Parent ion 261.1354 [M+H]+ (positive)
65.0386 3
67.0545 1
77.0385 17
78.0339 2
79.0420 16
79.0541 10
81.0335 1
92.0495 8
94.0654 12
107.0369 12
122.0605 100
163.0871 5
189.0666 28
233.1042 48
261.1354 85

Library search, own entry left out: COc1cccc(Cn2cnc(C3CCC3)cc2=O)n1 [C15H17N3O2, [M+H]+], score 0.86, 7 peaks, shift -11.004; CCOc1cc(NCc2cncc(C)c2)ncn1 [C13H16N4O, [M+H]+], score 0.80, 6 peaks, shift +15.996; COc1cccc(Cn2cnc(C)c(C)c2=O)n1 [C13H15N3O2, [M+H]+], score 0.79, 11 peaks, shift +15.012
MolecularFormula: C13H16N4O2
Main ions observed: 233.1042 C11H13N4O2+; 122.0605 C7H8NO+; 94.0654 C6H8N+; 79.0420 C5H5N+; 77.0385 C6H5+
Give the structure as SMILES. CCOc1cc(NCc2cccc(OC)n2)ncn1
Name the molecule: 6-ethoxy-N-[(6-methoxypyridin-2-yl)methyl]pyrimidin-4-amine
Instrument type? Bruker timsTOF Pro 2
CE: 20/40/60 eV combined
Collision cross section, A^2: 159.9
